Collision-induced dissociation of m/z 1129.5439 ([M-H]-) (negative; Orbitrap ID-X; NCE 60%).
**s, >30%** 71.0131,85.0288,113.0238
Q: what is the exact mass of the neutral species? 1130.5509. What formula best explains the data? C55H86O24. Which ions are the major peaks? 113.0238 C5H5O3-, 85.0288 C4H5O2-. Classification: Prenol lipids / Terpene glycosides. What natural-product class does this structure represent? Terpenoids; Triterpenoids; Oleanane triterpenoids. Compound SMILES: CC=C(C)C(=O)OC1C(O)C2(COC(C)=O)C(O)CC3(C)C(=CCC4C5(C)CCC(OC6OC(C(=O)O)C(OC7OC(CO)C(O)C(O)C7O)C(O)C6OC6OC(CO)C(O)C(O)C6O)C(C)(CO)C5CCC43C)C2CC1(C)C. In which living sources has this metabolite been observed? Aesculus chinensis, Aesculus hippocastanum.
